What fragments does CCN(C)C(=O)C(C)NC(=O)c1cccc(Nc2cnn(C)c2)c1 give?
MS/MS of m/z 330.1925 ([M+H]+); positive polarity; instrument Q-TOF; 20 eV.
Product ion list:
- major (> 30 %): 200.0833,271.1173
- moderate (5–30 %): 243.1268,243.1299,285.1333
Collision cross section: 249.0
